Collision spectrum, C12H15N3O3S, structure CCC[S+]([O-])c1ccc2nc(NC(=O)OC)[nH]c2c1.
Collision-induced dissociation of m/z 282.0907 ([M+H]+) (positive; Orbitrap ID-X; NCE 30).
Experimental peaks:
162.973 9
180.984 9
191.069 7 C9H9N3O2+
207.010 8 C8H5N3O2S+
208.017 100 C8H6N3O2S+
239.036 14 C9H9N3O3S+
240.043 69 C9H10N3O3S+
